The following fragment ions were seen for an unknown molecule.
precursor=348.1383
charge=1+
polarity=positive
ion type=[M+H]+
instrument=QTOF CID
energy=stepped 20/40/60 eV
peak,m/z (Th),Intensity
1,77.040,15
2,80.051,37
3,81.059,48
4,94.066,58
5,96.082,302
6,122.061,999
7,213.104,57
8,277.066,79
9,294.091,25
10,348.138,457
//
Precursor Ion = C17H22N3O3S+
Formula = C17H21N3O3S
Groups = amide; sulfonamide; benzene ring
Smiles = Cc1ccc(C(=O)Nc2ccc(S(=O)(=O)NCC3CC3)cc2)n1C
